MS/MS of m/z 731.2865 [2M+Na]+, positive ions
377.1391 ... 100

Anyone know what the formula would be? C19H19FN4O2
Double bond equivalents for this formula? 12
MS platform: Bruker timsTOF Pro 2
Which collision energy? 20/40/60 eV combined
Collision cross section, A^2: 263.1
